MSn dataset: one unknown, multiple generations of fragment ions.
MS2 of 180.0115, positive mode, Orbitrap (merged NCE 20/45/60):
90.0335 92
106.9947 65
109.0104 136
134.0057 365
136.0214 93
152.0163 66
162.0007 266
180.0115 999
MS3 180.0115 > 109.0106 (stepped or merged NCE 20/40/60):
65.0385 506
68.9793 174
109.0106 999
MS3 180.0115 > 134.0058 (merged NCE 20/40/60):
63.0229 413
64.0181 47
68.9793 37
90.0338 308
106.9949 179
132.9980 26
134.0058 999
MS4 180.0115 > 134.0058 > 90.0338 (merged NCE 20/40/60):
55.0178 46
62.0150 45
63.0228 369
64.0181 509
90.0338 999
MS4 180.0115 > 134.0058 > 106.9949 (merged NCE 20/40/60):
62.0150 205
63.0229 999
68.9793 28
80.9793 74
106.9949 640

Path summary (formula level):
C8H6NO2S+ -(CH2O2)-> C7H4NS+ -(CS)-> C6H4N+
C8H6NO2S+ -(CH2O2)-> C7H4NS+ -(CHN)-> C6H3S+
Precursor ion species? [M+H]+. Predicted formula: C8H5NO2S. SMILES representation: O=C(O)c1cccc2cnsc12.
